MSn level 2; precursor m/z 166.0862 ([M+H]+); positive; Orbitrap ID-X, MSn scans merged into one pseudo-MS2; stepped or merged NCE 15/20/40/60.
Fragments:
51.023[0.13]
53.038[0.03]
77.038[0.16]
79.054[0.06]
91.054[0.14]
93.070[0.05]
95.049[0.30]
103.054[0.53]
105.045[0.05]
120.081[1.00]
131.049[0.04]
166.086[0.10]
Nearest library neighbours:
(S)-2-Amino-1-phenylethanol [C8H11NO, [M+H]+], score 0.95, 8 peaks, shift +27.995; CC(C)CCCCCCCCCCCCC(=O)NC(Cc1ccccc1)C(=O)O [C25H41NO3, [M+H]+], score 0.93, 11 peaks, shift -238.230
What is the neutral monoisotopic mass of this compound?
165.0790
Anyone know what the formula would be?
C9H11NO2
The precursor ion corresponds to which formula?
C9H12NO2+
Assign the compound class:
Carboxylic acids and derivatives / Amino acids, peptides, and analogues
Report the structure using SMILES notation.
c1ccccc1CC(N)C(=O)O
Library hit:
L-phenylalanine
